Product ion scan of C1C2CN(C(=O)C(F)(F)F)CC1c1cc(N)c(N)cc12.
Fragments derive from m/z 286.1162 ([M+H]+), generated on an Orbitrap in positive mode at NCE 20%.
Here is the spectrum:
m/z (Th):
156.081 173.107 269.090 286.116
I(rel):
7 9 10 100
ion:
[C11H10N+] [C11H13N2+] [C13H12F3N2O+] [C13H15F3N3O+]
